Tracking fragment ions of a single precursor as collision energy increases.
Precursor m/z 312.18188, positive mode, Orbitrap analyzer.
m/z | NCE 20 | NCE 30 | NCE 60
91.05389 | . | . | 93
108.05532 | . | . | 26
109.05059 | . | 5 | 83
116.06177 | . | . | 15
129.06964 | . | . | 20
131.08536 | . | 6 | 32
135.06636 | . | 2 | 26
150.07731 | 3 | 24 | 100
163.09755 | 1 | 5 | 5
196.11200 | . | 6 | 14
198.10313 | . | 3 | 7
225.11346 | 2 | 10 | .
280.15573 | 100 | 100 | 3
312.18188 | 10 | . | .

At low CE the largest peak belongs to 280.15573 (C16H18N5+); by high CE, 150.07731 (C6H8N5+) is largest.
1. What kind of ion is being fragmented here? [M+H]+
2. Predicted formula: C17H21N5O
3. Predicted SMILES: c1(C)cc(NCC(CC)(OC)c2ccccc2)n2ncnc2n1
